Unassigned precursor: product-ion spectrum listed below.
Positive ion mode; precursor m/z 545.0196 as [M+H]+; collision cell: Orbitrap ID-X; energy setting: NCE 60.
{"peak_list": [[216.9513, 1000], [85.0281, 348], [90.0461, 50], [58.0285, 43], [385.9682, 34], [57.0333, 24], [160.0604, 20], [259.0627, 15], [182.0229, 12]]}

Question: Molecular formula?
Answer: C18H18ClIN6O4
Question: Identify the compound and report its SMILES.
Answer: CNC(=O)C1OC(n2cnc3c(NCc4cccc(I)c4)nc(Cl)nc32)C(O)C1O
Question: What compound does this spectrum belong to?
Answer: 2-Cl-IB-Meca
